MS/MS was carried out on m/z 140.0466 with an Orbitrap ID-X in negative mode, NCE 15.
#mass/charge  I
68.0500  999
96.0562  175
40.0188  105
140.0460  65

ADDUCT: [M-H]-
CANDIDATE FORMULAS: C5H7N3O2 (+0.4 ppm)
FORMULA: C5H7N3O2
NEUTRAL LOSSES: CO2 (carbon dioxide) to 96.0562
NAME: 1-ETHYL-1H-1,2,3-TRIAZOLE-5-CARBOXYLIC ACID
SMILES: CCn1nncc1C(=O)O
